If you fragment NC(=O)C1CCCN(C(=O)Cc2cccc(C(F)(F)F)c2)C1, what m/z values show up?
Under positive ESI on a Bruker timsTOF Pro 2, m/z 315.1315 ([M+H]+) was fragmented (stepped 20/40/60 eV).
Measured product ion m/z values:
30-100%: 84.082 [C5H10N+]	112.077 [C6H10NO+]	159.042 [C8H6F3+]	270.110 [C14H15F3NO+]	298.105 [C15H15F3NO2+]	315.132 [C15H18F3N2O2+]. 5-30%: 109.046	129.103 [C6H13N2O+].
